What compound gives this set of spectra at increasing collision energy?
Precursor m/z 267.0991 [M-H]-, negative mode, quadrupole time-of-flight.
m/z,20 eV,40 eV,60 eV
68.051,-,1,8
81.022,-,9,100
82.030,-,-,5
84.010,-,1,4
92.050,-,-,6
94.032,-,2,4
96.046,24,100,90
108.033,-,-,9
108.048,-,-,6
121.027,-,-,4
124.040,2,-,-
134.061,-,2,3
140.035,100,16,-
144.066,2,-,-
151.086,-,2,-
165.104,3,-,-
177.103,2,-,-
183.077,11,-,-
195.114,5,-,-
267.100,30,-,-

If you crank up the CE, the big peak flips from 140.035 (C6H6NO3-) to 81.022 (C4H3NO-).
FORMULA: C12H16N2O5
SMILES: CCc1ocnc1C(=O)N1CCOC(CC(=O)O)C1
NAME: 2-[4-(5-ethyl-1,3-oxazole-4-carbonyl)morpholin-2-yl]acetic acid
